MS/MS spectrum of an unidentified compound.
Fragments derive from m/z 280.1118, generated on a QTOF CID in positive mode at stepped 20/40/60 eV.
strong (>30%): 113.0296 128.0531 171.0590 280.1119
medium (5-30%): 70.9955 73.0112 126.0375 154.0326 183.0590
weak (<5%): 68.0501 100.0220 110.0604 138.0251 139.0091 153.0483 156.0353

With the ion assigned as [M+H]+, the free molecule has mass 280.1118 - 1.0073 = 279.1045.
Filtering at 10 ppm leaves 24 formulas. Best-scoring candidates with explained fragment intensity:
C13H17N3O2S +1.3 ppm, 99%
C10H18FN3O3S -2.7 ppm, 99%
C12H19ClFNO3 +2.8 ppm, 45%
C8H18ClN7S +4.4 ppm, 55%
C11H22NO3PS -4.6 ppm, 55%
Candidate C13H17N3O2S preferred (+1.3 ppm, RDBE 7); candidates such as C10H18FN3O3S achieve the same coverage only with more heteroatom kinds.
Fragment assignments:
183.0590 C8H11N2OS+, loss of C5H7NO
171.0590 C7H11N2OS+, loss of C6H7NO
154.0326 C7H8NOS+, loss of C6H10N2O
128.0531 C6H10NS+, loss of C7H8N2O2
126.0375 C6H8NS+, loss of C7H10N2O2
113.0296 C5H7NS+, loss of C8H11N2O2
110.0604 C6H8NO+, loss of C7H10N2OS
Thus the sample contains N-[(3,5-dimethyl-1,2-oxazol-4-yl)methyl]-2-ethyl-4-methyl-1,3-thiazole-5-carboxamide (C13H17N3O2S), drawn as CCc1nc(C)c(C(=O)NCc2c(C)noc2C)s1.
Caveat: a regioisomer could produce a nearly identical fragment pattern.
